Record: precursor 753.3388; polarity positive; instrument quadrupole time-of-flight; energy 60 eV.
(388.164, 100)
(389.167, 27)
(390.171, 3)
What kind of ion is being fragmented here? [2M+Na]+. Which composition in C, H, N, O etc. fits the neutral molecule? C21H23N3O3. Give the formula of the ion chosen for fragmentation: C42H46N6NaO6+.
